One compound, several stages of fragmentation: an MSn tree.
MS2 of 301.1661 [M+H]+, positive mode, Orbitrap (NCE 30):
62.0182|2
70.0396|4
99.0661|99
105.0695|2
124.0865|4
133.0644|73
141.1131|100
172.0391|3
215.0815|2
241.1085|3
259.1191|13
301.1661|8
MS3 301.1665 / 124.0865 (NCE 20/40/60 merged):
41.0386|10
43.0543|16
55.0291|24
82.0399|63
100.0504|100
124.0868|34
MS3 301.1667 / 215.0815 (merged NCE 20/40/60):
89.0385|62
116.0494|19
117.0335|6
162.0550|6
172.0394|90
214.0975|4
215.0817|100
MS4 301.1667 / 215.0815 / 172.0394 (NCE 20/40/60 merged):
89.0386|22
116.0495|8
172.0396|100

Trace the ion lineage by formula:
C16H21N4O2+, minus C10H11NO2 gives C6H10N3+
What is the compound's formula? C16H20N4O2. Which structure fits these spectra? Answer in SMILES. N(Cc1nncn1C(C)C)C(=O)C1CCOc2ccccc21.
